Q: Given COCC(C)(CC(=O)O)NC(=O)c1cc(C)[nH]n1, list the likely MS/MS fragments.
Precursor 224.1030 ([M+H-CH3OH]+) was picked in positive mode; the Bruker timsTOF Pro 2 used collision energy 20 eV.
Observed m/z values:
109.041=1.00
99.045=0.51
126.067=0.45
224.102=0.35
165.068=0.10
164.082=0.10
108.055=0.08
182.094=0.06
